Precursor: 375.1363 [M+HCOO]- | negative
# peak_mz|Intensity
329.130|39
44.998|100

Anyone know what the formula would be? C18H19FN2O3. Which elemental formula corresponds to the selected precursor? C19H20FN2O5-. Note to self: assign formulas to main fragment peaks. 329.130 C18H18FN2O3-. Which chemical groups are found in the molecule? amide; methoxy; benzene ring; pyridine; aryl fluoride. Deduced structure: COc1cc(=O)n2c(c1C(=O)NCc1ccc(F)cc1)CCCC2. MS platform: Orbitrap ID-X. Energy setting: NCE 15.
